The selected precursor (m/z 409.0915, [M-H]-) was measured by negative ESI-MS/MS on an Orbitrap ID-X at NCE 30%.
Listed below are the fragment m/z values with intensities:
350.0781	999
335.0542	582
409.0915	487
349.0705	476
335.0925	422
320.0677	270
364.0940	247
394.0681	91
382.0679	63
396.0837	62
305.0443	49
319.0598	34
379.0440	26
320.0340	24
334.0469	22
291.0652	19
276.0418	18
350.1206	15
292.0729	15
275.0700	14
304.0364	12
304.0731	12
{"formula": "C22H18O8", "precursor_ion": "C22H17O8-", "rdbe": "14", "np_class": "Shikimates and Phenylpropanoids; Lignans; Arylnaphthalene and aryltetralin lignans", "groups": "lactone, phenol, methoxy, benzene ring", "smiles": "COc1cc(-c2c3c(c(O)c4cc5c(cc24)OCO5)COC3=O)cc(OC)c1OC", "name": "Dehydropodophyllotoxin"}
